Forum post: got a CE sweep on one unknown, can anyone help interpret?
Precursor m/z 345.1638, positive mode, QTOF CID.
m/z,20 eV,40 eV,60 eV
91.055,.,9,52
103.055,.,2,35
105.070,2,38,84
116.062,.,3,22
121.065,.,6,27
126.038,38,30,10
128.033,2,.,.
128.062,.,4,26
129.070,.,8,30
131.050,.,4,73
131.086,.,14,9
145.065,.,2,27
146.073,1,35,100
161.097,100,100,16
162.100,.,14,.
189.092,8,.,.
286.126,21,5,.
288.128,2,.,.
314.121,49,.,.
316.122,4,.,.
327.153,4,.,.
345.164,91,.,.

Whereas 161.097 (C11H13O+) is the most intense fragment under gentle conditions, 146.073 (C10H10O+) prevails under harsh ones.
{"adduct": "[M+H]+", "formula": "C19H24N2O2S", "smiles": "CCc1nc(CN(C)C(=O)C2(c3ccc(C)c(OC)c3)CC2)cs1"}
